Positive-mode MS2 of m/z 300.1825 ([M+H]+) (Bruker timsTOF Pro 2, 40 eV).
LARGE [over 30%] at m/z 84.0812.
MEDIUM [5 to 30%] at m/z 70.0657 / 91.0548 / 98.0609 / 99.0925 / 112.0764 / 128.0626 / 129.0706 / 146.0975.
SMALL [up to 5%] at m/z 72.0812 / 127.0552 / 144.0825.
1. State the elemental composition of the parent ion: C16H22N5O+
2. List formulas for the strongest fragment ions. 112.0764 C6H10NO+; 98.0609 C5H8NO+; 91.0548 C7H7+; 84.0812 C5H10N+; 72.0812 C4H10N+; 70.0657 C4H8N+
3. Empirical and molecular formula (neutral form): C16H21N5O
4. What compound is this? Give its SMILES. O=C(Cn1nnnc1CCCc1ccccc1)N1CCCC1
5. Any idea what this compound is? 2-[5-(3-phenylpropyl)-1H-1,2,3,4-tetrazol-1-yl]-1-(pyrrolidin-1-yl)ethan-1-one
